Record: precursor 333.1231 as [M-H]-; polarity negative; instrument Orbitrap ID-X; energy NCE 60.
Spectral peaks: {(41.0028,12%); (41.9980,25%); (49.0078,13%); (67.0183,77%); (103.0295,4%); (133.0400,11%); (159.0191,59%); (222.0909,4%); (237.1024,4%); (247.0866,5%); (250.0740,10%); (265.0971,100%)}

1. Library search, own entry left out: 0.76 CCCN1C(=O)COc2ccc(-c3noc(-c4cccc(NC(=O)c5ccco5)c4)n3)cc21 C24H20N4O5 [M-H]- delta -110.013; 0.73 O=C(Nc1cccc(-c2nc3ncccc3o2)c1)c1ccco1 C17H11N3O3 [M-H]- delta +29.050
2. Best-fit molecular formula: C20H18N2O3
3. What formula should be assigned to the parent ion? C20H17N2O3-
4. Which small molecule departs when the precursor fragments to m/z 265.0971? C4H4O
5. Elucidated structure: CCc1ccc(C(=O)Nc2cccc(NC(=O)c3ccco3)c2)cc1
